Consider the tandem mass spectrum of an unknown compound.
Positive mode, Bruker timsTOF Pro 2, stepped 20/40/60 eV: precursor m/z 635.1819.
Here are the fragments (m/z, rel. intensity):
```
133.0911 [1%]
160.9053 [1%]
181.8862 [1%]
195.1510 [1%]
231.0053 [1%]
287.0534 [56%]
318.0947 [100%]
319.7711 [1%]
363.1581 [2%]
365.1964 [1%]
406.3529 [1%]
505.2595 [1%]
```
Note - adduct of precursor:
[2M+H]+
So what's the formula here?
C12H19N3O3S2
What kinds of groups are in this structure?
amide, secondary amine, sulfonamide, pyrrolidine, thiophene
Molecular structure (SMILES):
CNCC1CCCN1C(=O)c1cc(S(N)(=O)=O)c(C)s1
Compound:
2-methyl-5-{2-[(methylamino)methyl]pyrrolidine-1-carbonyl}thiophene-3-sulfonamide
